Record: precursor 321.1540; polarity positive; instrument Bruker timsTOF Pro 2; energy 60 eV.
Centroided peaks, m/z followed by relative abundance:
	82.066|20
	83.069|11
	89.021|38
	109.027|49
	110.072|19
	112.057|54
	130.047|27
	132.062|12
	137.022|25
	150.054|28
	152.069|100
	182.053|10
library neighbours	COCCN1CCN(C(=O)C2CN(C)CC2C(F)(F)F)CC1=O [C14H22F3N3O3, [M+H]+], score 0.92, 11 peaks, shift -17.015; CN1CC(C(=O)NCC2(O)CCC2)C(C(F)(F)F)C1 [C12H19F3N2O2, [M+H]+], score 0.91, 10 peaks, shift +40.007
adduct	[M+H]+
formula	C13H19F3N4O2
groups	amide, methoxy, tertiary amine, pyrrolidine, pyrazole, trifluoromethyl
smiles	COCCn1ccc(NC(=O)C2CN(C)CC2C(F)(F)F)n1
